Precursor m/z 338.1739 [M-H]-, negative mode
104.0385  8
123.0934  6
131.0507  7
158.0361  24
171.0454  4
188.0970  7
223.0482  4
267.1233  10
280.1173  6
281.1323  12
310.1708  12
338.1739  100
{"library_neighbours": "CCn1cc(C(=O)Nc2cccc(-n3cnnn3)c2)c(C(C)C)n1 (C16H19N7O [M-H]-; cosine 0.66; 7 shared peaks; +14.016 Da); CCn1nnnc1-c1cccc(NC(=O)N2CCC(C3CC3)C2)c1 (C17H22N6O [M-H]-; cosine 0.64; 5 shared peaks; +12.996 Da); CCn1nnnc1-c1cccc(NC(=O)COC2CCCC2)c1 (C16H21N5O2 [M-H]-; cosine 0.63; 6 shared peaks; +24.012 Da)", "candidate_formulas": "C14H30NO6P (+0.3 ppm), C17H21N7O (+1.2 ppm), C21H25NO3 (-6.7 ppm), C12H27FN5O3P (-7.0 ppm), C11H26ClN7O3 (+7.7 ppm); 33 CHNOPSFCl formulas within 10 ppm", "formula": "C17H21N7O", "smiles": "CCn1nnnc1-c1cccc(NC(=O)c2cnn(C(C)(C)C)c2)c1", "instrument": "Bruker timsTOF Pro 2", "collision_energy": "stepped 20/40/60 eV", "ccs": "195.5"}
